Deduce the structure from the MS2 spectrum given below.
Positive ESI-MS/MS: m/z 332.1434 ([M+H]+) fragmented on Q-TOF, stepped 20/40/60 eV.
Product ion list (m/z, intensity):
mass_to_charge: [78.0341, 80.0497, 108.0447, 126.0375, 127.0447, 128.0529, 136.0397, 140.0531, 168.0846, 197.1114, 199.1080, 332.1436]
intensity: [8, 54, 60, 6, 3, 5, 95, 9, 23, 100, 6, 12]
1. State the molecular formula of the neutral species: C17H21N3O2S
2. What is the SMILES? Cc1nc(C2CCCN(C(=O)Cn3ccccc3=O)C2)sc1C
